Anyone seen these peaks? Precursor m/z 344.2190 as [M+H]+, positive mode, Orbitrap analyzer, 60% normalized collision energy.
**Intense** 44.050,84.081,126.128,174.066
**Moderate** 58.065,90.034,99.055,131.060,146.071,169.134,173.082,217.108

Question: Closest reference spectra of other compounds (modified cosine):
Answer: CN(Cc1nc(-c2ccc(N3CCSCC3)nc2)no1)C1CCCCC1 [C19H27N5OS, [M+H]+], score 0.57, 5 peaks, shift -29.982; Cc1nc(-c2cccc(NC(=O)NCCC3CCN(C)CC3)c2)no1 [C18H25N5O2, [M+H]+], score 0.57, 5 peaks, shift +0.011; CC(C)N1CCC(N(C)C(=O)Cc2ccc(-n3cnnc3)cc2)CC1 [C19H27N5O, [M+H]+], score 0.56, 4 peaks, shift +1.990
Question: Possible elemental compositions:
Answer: C17H25N7O (-1.0 ppm), C12H25F4N7 (+2.8 ppm), C16H29N3O5 (+2.9 ppm); 10 CHNOPSFCl formulas within 5 ppm
Question: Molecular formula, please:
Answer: C17H25N7O
Question: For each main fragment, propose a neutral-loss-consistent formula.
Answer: 174.066 C9H8N3O+, 146.071 C8H8N3+, 126.128 C8H16N+, 84.081 C5H10N+, 44.050 C2H6N+
Question: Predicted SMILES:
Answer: Cc1nnnn1-c1cccc(NC(=O)NCCN2CCC(C)CC2)c1
